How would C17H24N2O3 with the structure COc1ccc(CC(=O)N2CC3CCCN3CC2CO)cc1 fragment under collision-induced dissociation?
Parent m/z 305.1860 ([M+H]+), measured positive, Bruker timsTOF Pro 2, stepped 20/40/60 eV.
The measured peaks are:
mz_values = [72.081, 77.039, 78.046, 84.081, 91.055, 96.081, 110.097, 121.065, 139.123, 155.119, 157.134, 305.187];
intensity_values = [5.5, 8.1, 5.7, 8.9, 7.2, 9.9, 6.9, 84.7, 11.1, 7.0, 72.4, 100.0];
assignment = ["C4H10N+", "C6H5+", "C6H6+", "C5H10N+", "C7H7+", "C6H10N+", "C7H12N+", "C8H9O+", "C8H15N2+", "C8H15N2O+", "C8H17N2O+", "C17H25N2O3+"]
